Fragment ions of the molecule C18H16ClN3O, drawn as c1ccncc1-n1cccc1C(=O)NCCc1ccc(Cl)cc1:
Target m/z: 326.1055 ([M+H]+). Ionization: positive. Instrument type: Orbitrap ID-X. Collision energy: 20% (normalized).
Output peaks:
145.0758:58 171.0553:199 326.1052:999
